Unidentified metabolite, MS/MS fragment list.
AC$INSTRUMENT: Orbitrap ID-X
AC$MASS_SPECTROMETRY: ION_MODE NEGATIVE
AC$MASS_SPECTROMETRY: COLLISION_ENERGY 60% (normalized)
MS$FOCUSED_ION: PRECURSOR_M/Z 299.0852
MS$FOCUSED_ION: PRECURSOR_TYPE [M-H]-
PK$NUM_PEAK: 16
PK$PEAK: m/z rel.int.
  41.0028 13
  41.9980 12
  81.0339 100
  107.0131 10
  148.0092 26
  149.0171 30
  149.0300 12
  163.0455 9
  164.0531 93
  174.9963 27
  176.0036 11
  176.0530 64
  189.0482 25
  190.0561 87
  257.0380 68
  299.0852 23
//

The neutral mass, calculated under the [M-H]- assumption, is 299.0852 + 1.0073 = 300.0925 Da.
Within 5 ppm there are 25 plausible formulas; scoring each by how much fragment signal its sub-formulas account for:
C16H16N2O2S -2.6 ppm, 100%
C7H18FN6O2PS -2.9 ppm, 95%
C8H18ClFN6OS -3.5 ppm, 89%
Fragment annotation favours C16H16N2O2S, with a -2.6 ppm error and RDBE of 10.
Fragment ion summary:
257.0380 C13H9N2O2S-, loss of C3H6
190.0561 C10H10N2S-, loss of C6H5O2
176.0530 C10H10NS-, loss of C6H5NO2
164.0531 C9H10NS-, loss of C7H5NO2
81.0339 C5H5O-, loss of C11H10N2OS
Observed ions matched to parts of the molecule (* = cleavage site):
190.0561 *Nc1sc2c(c1C#N)CCC(C)C2
176.0530 *c1sc2c(c1C#N)CCC(C)C2
164.0531 *Nc1sc2c(c1*)CCC(C)C2
81.0339 *c1ccc(C)o1
Formula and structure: C16H16N2O2S; Cc1ccc(C(=O)Nc2sc3c(c2C#N)CCC(C)C3)o1
